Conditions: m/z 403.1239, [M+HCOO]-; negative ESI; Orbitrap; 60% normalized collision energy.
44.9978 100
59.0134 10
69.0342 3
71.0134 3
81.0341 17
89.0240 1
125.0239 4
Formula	C16H22O9
Fragments	125.0239 C6H5O3-, 81.0341 C5H5O-, 71.0134 C3H3O2-, 59.0134 C2H3O2-, 44.9978 CHO2-
Class	Carbohydrates and carbohydrate conjugates
Np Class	Terpenoids > Monoterpenoids > Secoiridoid monoterpenoids
Groups	lactone, alcohol, glycoside
Name	Sweroside
Smiles	C1(=O)OCCC2C1=COC(OC1OC(CO)C(O)C(O)C1O)C2C=C
